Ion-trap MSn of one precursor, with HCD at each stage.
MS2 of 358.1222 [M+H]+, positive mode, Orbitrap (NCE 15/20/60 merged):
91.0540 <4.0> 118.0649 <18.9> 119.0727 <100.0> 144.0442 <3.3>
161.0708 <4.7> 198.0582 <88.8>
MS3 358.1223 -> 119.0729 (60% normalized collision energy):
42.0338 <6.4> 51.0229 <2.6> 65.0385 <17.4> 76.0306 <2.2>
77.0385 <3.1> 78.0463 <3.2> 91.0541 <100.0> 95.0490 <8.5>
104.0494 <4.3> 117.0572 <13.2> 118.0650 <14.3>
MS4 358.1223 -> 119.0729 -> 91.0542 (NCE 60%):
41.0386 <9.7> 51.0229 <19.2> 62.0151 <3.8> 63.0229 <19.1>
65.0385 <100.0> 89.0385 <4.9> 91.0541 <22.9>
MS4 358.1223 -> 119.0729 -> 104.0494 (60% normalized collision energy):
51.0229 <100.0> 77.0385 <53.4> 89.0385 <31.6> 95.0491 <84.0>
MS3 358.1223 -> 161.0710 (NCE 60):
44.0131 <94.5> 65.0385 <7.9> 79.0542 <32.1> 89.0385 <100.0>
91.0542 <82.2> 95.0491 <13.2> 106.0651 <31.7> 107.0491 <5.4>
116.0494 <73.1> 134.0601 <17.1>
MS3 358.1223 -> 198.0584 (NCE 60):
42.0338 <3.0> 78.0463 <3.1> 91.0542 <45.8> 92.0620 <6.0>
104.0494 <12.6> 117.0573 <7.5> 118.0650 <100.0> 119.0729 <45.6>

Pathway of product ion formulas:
C18H20N3O3S+ -(C10H11N2O3S)-> C8H9N+ -(CH2N)-> C7H7+
C18H20N3O3S+ -(C10H11N2O3S)-> C8H9N+ -(CH3)-> C7H6N+
C18H20N3O3S+ -(C9H11NO2S)-> C9H9N2O+
C18H20N3O3S+ -(C9H8N2O)-> C9H12NO2S+
formula	C18H19N3O3S
smiles	CC(NC(=O)c1cccc(CC#N)c1)c1ccccc1NS(C)(=O)=O
